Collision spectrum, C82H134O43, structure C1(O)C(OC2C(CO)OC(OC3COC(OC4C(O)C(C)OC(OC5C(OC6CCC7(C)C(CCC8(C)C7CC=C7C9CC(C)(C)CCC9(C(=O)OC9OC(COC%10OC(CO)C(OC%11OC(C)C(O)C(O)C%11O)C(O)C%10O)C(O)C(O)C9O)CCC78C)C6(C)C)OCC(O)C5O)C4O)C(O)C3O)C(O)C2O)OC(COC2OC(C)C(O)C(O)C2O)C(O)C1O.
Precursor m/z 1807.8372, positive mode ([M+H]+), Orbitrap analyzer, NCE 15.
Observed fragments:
s [>30%] | 309.1183 [C12H21O9+] 293.1239 [C12H21O8+] 279.1082 [C11H19O8+]
